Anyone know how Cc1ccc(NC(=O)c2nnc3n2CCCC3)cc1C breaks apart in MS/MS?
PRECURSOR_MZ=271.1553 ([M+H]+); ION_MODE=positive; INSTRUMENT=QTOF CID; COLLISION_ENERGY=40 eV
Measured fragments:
BIG PEAKS [>30%] | 124.087 [C6H10N3+]
MID-SIZE PEAKS [5-30%] | 82.040 [C3H4N3+]	96.056 [C4H6N3+]	83.048	271.156 [C15H19N4O+]	82.066	150.067 [C7H8N3O+]
SMALL PEAKS [<5%] | 120.081 [C8H10N+]
